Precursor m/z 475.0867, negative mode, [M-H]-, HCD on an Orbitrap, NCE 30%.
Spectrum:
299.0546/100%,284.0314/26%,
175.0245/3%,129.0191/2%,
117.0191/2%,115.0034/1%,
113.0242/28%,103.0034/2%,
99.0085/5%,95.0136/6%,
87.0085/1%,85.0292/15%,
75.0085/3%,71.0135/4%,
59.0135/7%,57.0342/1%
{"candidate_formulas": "C15H25O15P (+1.8 ppm), C16H27ClFN2O7PS (-2.0 ppm), C22H20O12 (-3.1 ppm); 230 CHNOPSFCl formulas within 5 ppm", "formula": "C22H20O12", "neutral_losses": "C6H8O6 (an anhydro-hexuronic acid) to 299.0546", "class": "Phenylpropanoids and polyketides > Flavonoids > Flavonoid glycosides", "smiles": "COc1c(OC2OC(C(=O)O)C(O)C(O)C2O)cc2oc(-c3ccccc3O)cc(=O)c2c1O"}
